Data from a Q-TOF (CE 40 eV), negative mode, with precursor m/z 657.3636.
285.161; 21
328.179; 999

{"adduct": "[2M-H]-", "formula": "C17H23N5O2", "fragments": "328.179 C17H22N5O2-", "smiles": "CC1CCCCC1OCC(=O)Nc1ccc(Cc2nnn[nH]2)cc1", "name": "2-[(2-methylcyclohexyl)oxy]-N-{4-[(1H-1,2,3,4-tetrazol-5-yl)methyl]phenyl}acetamide"}
